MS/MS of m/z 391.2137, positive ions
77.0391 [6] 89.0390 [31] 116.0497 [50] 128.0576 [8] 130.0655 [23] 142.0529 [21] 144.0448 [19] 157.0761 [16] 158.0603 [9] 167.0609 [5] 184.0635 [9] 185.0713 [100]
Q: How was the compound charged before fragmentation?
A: [M+H]+
Q: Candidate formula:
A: C23H26N4O2
Q: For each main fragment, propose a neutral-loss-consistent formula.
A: 185.0713 C11H9N2O+; 142.0529 C9H6N2+; 130.0655 C9H8N+; 116.0497 C8H6N+; 89.0390 C7H5+
Q: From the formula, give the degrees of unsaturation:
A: 13
Q: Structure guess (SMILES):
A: COc1cccc(N2CCN(C(=O)c3cc(C)n(-c4ccccc4)n3)CC2C)c1
Q: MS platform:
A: Bruker timsTOF Pro 2
Q: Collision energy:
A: 60 eV
Q: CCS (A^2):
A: 193.6
